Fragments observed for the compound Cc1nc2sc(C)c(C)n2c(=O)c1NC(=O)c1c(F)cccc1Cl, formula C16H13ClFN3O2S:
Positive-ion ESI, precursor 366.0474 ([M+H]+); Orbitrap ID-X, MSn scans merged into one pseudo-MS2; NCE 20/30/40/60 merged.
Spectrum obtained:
53.0385:5 74.0149:5 85.0105:6 86.0058:8 108.9838:11 113.0167:8 138.0371:5 156.9850:29 156.9962:12 165.0481:25 167.0637:92 193.0430:5 293.0316:6 322.0575:9 348.0366:100 366.0471:72
